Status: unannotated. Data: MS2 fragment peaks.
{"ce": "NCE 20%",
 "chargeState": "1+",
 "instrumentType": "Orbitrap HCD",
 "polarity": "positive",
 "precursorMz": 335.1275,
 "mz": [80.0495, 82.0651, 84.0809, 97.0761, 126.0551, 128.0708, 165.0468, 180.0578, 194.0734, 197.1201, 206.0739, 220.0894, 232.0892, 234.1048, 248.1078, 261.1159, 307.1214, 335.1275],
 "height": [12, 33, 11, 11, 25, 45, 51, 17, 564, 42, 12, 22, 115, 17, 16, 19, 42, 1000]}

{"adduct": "[M+H]+", "formula": "C16H19ClN4O2", "smiles": "O=C(O)Cn1cc(CCN2CCCC2c2cccc(Cl)c2)nn1"}
